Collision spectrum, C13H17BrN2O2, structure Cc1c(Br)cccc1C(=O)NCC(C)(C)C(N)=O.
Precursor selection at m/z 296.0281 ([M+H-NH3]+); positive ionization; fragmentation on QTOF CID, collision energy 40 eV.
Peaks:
[(210.059, 35);(196.960, 999);(168.965, 390);(90.048, 99);(89.040, 75)]
CCS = 164.6
